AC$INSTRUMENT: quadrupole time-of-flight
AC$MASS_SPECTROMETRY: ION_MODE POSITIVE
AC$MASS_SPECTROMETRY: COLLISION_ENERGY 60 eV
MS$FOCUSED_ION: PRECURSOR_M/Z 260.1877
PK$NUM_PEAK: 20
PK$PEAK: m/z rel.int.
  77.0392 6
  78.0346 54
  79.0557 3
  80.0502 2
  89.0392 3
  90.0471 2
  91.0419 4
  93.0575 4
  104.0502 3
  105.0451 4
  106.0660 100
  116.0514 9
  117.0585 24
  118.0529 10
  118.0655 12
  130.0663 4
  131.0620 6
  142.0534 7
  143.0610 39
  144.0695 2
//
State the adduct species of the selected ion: [M+H]+. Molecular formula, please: C14H21N5. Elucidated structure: CC(C)N(C)Cc1cn(C(C)c2ccccn2)nn1.
